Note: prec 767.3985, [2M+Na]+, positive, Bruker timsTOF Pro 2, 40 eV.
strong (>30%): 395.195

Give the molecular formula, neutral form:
C21H28N2O4
Identify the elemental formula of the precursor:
C42H56N4NaO8+
IHD?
9
What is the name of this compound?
2-[5-oxo-1-(1-phenylethyl)pyrrolidine-3-amido]cycloheptane-1-carboxylic acid
Structure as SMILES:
CC(c1ccccc1)N1CC(C(=O)NC2CCCCCC2C(=O)O)CC1=O
